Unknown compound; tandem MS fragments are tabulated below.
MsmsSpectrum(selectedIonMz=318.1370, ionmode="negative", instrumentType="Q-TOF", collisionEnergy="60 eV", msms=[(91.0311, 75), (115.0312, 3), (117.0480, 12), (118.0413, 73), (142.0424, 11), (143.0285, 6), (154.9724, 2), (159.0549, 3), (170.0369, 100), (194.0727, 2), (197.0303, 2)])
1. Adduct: [M-H]-
2. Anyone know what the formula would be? C18H17N5O
3. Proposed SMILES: N#Cc1ccc(NC2CC(=O)N(C3CC3)C2c2cccnc2)nc1
